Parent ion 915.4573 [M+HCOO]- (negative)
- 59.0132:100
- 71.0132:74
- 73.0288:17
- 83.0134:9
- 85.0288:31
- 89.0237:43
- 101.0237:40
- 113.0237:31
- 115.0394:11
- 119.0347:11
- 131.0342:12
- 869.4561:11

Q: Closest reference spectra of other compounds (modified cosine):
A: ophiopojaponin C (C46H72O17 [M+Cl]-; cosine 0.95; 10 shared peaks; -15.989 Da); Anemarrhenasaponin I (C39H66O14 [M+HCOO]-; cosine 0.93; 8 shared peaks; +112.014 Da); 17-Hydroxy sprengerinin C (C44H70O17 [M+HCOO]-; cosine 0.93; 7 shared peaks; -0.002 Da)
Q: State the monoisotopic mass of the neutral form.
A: 870.4613
Q: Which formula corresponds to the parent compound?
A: C44H70O17
Q: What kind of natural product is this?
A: Terpenoids; Steroids; Spirostane steroids
Q: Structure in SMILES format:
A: CC1CCC2(OC1)OC1CC3C4CC=C5CC(OC6OC(CO)C(OC7OC(CO)C(O)C7O)C(O)C6OC6OC(C)C(O)C(O)C6O)CCC5(C)C4CCC3(C)C1(O)C2C
Q: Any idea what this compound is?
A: PolyphyllinH
Q: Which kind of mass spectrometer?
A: Orbitrap ID-X
Q: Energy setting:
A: merged NCE 15/20/60
